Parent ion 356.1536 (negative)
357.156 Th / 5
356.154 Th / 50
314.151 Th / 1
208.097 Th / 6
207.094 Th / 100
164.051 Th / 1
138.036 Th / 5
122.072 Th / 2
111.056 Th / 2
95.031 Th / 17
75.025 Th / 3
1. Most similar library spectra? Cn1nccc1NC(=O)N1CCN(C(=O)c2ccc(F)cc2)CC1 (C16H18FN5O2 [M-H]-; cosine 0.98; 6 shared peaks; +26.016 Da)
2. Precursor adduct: [M-H]-
3. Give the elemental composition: C18H20FN5O2
4. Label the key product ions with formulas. 207.094 C11H12FN2O-; 138.036 C7H5FNO-; 95.031 C6H4F-
5. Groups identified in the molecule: amide; urea; benzene ring; piperazine; pyrimidine; aryl fluoride
6. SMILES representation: CCc1ncc(NC(=O)N2CCN(C(=O)c3cccc(F)c3)CC2)cn1
7. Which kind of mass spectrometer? Bruker timsTOF Pro 2
8. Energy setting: 20/40/60 eV combined
9. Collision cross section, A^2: 194.2
